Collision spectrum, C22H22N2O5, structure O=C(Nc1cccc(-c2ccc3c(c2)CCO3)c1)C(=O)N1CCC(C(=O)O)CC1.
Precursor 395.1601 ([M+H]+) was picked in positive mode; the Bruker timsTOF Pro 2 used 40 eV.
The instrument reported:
[67.0548,18] [C5H7+]
[84.0812,87] [C5H10N+]
[110.0604,100] [C6H8NO+]
[112.0760,32] [C6H10NO+]
[128.0708,90] [C6H10NO2+]
[138.0551,28] [C7H8NO2+]
[156.0660,80] [C7H10NO3+]
[195.0805,52] [C14H11O+]
CCS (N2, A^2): 202.0
